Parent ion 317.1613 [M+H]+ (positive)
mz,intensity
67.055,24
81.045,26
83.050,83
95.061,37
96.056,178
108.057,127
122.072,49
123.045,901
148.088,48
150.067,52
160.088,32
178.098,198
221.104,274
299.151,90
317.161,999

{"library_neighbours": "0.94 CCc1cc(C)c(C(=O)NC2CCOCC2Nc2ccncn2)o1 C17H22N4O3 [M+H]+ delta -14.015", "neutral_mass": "316.1535", "candidate_formulas": "C16H20N4O3 (+1.5 ppm), C10H26Cl2N6O (-1.6 ppm), C9H25N4O6P (+9.0 ppm), C14H19F3N4O (+9.3 ppm); 36 CHNOPSFCl formulas within 10 ppm", "formula": "C16H20N4O3", "smiles": "c1cncnc1NC1COCCC1NC(=O)c1oc(C)cc1C", "instrument": "Bruker timsTOF Pro 2", "collision_energy": "20/40/60 eV combined", "ccs": "181.3"}
